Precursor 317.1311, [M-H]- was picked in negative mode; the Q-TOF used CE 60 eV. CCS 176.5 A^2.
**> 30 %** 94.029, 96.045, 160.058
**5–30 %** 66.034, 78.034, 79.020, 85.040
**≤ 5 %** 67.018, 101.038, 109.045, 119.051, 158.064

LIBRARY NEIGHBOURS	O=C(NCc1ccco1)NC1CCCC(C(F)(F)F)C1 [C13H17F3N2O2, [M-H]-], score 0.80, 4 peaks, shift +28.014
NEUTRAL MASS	318.1380
FORMULA	C17H19FN2O3
SMILES	O=C(CN1CC(O)CC1c1cccc(F)c1)NCc1ccco1
